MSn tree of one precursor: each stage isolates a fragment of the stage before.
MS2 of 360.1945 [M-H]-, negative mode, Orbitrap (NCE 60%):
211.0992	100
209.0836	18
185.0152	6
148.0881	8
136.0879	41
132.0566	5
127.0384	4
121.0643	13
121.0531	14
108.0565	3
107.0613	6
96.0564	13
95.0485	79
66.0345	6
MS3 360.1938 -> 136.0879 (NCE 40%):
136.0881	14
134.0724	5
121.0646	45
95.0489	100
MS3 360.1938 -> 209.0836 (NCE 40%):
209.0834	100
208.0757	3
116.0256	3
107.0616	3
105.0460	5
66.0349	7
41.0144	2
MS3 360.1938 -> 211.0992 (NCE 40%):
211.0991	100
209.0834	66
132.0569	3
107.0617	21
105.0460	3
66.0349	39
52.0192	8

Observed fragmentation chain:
C20H22N7- -(C13H12N4)-> C7H10N3-
C20H22N7- -(C8H13N3)-> C12H9N4-
C20H22N7- -(C8H11N3)-> C12H11N4-
FORMULA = C20H23N7
SMILES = Cc1nc(C2CCCN(c3nc(-c4cccnc4)nc4c3CCC4)C2)n[nH]1
